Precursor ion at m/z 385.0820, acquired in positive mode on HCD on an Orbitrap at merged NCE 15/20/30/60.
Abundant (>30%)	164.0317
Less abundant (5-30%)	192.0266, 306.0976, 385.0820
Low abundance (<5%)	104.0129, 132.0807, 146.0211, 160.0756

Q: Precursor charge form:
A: [M+H]+
Q: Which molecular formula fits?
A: C17H15F3N2O3S
Q: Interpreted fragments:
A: 306.0976 C16H13F3N2O+, 160.0756 C10H10NO+, 146.0211 C6H3F3N+
Q: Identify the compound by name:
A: 7-methanesulfonyl-1-[5-(trifluoromethyl)pyridine-2-carbonyl]-1,2,3,4-tetrahydroquinoline
Q: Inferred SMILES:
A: CS(=O)(=O)c1ccc2c(c1)N(C(=O)c1ccc(C(F)(F)F)cn1)CCC2
